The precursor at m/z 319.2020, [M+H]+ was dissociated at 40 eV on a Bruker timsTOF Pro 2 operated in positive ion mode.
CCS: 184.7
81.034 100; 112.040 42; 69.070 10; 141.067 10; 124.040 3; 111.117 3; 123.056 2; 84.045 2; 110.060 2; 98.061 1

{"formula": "C18H26N2O3", "fragments": "141.067 C6H9N2O2+, 112.040 C5H6NO2+, 81.034 C5H5O+, 69.070 C5H9+", "smiles": "O=C(NC1CCCCCCC1)C1CC(=O)N(Cc2ccco2)C1"}
